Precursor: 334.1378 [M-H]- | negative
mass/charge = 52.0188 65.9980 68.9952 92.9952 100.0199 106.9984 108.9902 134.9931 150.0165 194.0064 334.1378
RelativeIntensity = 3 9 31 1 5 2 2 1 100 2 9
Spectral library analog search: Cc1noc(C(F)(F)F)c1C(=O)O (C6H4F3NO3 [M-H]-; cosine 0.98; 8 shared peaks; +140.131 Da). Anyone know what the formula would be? C14H20F3N3O3. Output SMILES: Cc1noc(C(F)(F)F)c1C(=O)NCC(C)(C)N1CCOCC1. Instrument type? Orbitrap ID-X. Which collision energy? NCE 20/30/60 merged.
